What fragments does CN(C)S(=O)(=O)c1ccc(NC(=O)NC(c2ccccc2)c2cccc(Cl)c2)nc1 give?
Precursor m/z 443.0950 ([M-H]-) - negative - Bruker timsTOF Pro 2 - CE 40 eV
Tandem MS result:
MZ	int [%]	ion
92.038	6	C5H4N2-
108.033	12
156.000	65
200.050	100	C7H10N3O2S-
Collision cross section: 212.8
